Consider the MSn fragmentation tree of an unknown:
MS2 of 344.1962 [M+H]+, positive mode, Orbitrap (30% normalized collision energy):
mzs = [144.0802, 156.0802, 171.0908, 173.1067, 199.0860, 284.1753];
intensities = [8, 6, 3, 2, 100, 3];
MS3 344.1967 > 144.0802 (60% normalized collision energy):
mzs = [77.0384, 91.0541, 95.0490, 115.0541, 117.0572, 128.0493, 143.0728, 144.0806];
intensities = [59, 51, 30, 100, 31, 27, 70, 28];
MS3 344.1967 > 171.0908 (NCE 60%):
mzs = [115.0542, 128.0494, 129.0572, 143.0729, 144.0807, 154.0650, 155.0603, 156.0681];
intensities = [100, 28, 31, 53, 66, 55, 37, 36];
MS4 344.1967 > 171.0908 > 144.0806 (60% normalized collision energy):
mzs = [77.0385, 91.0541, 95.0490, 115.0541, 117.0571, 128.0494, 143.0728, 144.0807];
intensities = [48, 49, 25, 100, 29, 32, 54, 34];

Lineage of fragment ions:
C19H26N3O3+ -(C9H16N2O3)-> C10H10N+
C19H26N3O3+ -(C8H15NO3)-> C11H11N2+ -(CHN)-> C10H10N+
Q: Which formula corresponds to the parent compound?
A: C19H25N3O3
Q: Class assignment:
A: Carboxylic acids and derivatives
Q: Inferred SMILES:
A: c1cccc2c3c([nH]c12)CN(C(=O)NC(CC(C)C)C(=O)OC)CC3
